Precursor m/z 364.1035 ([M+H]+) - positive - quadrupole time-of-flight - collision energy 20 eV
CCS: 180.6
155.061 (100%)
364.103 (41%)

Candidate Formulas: C19H14FN5S (+2.3 ppm), C16H18FN5S2 (-7.0 ppm), C19H11F2N5O (+8.4 ppm); 105 CHNOPSFCl formulas within 10 ppm
Formula: C19H14FN5S
Fragments: 155.061 C10H7N2+
Rdbe: 15
Groups: nitrile; thioether; benzene ring; pyridine; aryl fluoride
Smiles: Cn1c(SCc2cn3ccccc3c2C#N)nnc1-c1ccccc1F
